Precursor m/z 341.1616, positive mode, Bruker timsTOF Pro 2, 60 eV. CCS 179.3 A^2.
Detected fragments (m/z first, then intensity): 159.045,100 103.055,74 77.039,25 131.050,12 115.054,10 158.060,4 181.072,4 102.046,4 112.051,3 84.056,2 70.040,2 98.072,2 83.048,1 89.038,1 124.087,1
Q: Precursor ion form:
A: [M+H]+
Q: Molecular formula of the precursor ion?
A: C18H21N4O3+
Q: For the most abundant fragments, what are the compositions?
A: 159.045 C10H7O2+; 103.055 C8H7+; 77.039 C6H5+
Q: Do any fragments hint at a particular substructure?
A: 77.039 = phenyl
Q: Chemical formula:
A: C18H20N4O3
Q: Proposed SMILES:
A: CCn1cnnc1C1CN(C(=O)c2oc3ccccc3c2C)CCO1
